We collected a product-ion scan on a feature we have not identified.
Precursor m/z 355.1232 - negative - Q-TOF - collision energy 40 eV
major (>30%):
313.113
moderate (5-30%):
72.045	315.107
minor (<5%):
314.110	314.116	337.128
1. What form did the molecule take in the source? [M-H]-
2. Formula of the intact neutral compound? C17H22ClFN2O3
3. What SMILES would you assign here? CC(=O)N(CC(=O)O)C1CCCN(Cc2ccc(F)cc2Cl)CC1
4. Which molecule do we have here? 2-(N-{1-[(2-chloro-4-fluorophenyl)methyl]azepan-4-yl}acetamido)acetic acid
